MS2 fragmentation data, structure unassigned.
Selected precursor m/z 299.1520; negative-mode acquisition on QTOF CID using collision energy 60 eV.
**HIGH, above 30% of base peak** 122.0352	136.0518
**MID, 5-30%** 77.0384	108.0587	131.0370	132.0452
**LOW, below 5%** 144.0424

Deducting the [M-H]- adduct from the precursor gives 299.1520 + 1.0073 = 300.1593 Da.
Taking C16H20N4O2 from the 25 candidates at 10 ppm (+2.2 ppm error, RDBE 9).
Fragment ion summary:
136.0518 C6H6N3O-, loss of C10H13NO
132.0452 C8H6NO-, loss of C8H13N3O
122.0352 C5H4N3O-, loss of C11H15NO
77.0384 C6H5-, loss of C10H14N4O2
Matched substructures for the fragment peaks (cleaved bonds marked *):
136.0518 *C(=O)Nc1c(C)n[nH]c1C
132.0452 *CNC(=O)c1cccc(*)c1
77.0384 *c1cccc(*)c1
Annotation: CCCNC(=O)c1cccc(C(=O)Nc2c(C)n[nH]c2C)c1, C16H20N4O2
